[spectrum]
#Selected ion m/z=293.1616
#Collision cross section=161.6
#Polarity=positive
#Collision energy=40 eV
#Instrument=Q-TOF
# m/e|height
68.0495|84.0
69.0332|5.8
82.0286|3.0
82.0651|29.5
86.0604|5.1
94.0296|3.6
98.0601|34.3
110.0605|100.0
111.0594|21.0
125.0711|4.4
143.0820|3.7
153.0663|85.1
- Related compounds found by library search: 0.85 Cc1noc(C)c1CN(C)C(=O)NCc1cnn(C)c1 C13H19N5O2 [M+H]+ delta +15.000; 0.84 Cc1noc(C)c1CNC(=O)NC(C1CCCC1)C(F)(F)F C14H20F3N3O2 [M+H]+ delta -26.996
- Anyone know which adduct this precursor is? [M+H]+
- Which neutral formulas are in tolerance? C11H21FN4O4 (-1.2 ppm), C14H20N4O3 (+2.7 ppm), C12H17FN8 (-5.8 ppm); 15 CHNOPSFCl formulas within 10 ppm
- what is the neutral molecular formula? C14H20N4O3
- Main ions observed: 153.0663 C7H9N2O2+, 110.0605 C6H8NO+, 98.0601 C5H8NO+, 82.0651 C5H8N+, 68.0495 C4H6N+
- Structure, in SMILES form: Cc1noc(C)c1CNC(=O)N(C)Cc1c(C)noc1C
